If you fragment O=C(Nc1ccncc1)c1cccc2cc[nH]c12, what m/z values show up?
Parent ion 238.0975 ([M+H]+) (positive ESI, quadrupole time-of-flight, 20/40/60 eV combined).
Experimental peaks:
**INTERMEDIATE** 78.0344 [C5H4N+] / 89.0391 / 238.0981 [C14H12N3O+]
**DOMINANT** 95.0608 [C5H7N2+] / 116.0498 [C8H6N+] / 144.0448 [C9H6NO+]
Ion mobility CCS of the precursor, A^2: 157.4
